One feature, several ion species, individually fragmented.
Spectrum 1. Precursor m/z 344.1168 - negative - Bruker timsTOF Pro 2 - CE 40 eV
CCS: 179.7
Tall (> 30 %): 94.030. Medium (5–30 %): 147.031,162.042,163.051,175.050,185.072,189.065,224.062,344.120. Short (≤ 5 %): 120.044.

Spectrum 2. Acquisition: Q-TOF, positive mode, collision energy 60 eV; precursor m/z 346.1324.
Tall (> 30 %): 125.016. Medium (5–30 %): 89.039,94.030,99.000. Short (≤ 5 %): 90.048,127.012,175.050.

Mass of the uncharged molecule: 345.1241 from 344.1168 as [M-H]-; 345.1251 from 346.1324 as [M+H]+.
Q: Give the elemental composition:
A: C18H20ClN3O2
Q: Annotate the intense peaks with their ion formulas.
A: from the [M+H]+ precursor, 125.016 C7H6Cl+; 94.030 C5H4NO+; 90.048 C7H6+; 89.039 C7H5+
Q: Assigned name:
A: 6-{4-[(4-chlorophenyl)methyl]-1,4-diazepane-1-carbonyl}-1,2-dihydropyridin-2-one
Q: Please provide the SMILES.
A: O=C(c1cccc(=O)[nH]1)N1CCCN(Cc2ccc(Cl)cc2)CC1
